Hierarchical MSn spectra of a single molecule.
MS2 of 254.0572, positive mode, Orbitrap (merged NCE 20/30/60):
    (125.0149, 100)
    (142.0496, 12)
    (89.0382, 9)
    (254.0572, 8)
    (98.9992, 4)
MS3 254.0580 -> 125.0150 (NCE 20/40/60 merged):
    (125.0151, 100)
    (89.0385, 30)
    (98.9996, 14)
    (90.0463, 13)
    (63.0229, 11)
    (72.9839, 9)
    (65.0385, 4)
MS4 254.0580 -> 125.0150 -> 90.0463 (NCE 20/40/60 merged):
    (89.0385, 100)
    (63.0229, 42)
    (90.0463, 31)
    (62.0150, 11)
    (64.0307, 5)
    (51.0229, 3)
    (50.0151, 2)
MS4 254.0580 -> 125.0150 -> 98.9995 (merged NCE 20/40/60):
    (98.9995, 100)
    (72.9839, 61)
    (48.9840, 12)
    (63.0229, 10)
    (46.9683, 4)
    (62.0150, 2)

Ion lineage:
C12H13ClNO3+ -(C5H7NO3)-> C7H6Cl+ -(Cl)-> C7H6+
C12H13ClNO3+ -(C5H7NO3)-> C7H6Cl+ -(C2H2)-> C5H4Cl+
Q: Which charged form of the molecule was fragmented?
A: [M+H]+
Q: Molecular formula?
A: C12H12ClNO3
Q: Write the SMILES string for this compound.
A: O=C(O)C1CC(=O)N(Cc2ccccc2Cl)C1
